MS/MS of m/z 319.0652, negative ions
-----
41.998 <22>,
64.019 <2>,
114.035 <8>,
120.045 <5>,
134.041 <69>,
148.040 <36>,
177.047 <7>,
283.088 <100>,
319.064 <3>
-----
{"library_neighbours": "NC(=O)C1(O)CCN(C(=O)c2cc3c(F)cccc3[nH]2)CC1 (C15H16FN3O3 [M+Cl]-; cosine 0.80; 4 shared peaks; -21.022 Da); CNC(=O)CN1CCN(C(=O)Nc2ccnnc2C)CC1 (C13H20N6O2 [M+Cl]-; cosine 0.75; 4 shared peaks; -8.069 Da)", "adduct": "[M+Cl]-", "candidate_formulas": "C16H13FN2O2 (-1.1 ppm), C8H15ClF2N6O (-2.1 ppm), C18H17ClO (-3.5 ppm), C9H10F2N8O (+4.3 ppm), C11H22ClO4P (+4.8 ppm); 18 CHNOPSFCl formulas within 5 ppm", "formula": "C16H13FN2O2", "diagnostic_ions": "41.998 = cyanate", "groups": "amide, phenol, benzene ring, indole, aryl fluoride", "smiles": "O=C(NCc1cccc(O)c1)c1cc2cc(F)ccc2[nH]1", "instrument": "Orbitrap ID-X, MSn scans merged into one pseudo-MS2", "collision_energy": "stepped or merged NCE 15/20/40/60"}
